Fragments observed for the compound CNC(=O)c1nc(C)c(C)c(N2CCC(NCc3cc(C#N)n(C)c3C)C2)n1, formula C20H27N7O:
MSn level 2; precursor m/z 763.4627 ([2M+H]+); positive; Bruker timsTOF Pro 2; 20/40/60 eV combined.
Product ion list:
133.076; 57 C8H9N2+ | 248.150; 5 C12H18N5O+ | 250.166; 29 C12H20N5O+ | 382.235; 100 C20H28N7O+
CCS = 273.2
